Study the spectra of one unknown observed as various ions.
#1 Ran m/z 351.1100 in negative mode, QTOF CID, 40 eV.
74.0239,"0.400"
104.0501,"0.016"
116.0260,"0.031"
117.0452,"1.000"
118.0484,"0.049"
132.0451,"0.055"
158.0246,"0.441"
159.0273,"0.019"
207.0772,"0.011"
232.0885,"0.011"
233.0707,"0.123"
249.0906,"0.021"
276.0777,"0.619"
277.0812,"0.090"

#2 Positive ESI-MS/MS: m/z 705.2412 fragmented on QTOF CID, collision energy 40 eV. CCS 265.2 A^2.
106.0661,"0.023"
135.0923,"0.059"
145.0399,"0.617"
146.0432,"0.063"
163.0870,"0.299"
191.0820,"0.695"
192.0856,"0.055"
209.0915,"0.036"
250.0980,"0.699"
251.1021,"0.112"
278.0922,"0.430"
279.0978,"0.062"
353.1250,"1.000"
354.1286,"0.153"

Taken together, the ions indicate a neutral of 352.1173 from 351.1100 as [M-H]-; 352.1170 from 705.2412 as [2M+H]+.
FORMULA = C18H16N4O4
FRAGMENTS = from the [2M+H]+ precursor, 353.1250 C18H17N4O4+, 278.0922 C16H12N3O2+, 250.0980 C15H12N3O+, 191.0820 C10H11N2O2+, 145.0399 C8H5N2O+
SMILES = O=C(O)CNC(=O)Cc1ccc(NC(=O)c2n[nH]c3ccccc23)cc1
